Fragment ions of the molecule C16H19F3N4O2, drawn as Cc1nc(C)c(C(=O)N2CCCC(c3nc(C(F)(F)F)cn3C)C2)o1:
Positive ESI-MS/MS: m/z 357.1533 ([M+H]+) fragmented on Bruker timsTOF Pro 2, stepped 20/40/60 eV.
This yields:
30-100% at m/z 217.0952	260.1010	357.1543.
5-30% at m/z 68.0502	96.0449	124.0397	163.0487	189.0640	197.0889	203.0796	240.0948	337.1483.
